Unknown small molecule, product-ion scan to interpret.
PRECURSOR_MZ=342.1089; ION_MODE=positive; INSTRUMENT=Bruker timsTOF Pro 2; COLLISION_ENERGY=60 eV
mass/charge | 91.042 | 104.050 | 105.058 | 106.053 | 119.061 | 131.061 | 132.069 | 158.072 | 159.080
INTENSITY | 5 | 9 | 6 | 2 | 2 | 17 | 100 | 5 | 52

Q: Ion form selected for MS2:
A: [M+H]+
Q: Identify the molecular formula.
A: C15H17F2N3O2S
Q: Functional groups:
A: aniline nitrogen; sulfonamide; benzene ring; imidazole
Q: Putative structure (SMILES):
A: C1(CS(=O)(=O)Nc2cccc(-n3ccnc3)c2)CCC(F)(F)C1
